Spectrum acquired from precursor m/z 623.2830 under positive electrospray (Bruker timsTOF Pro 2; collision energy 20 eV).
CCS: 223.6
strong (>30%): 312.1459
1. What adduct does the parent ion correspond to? [2M+H]+
2. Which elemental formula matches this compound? C16H17N5O2
3. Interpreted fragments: 312.1459 C16H18N5O2+
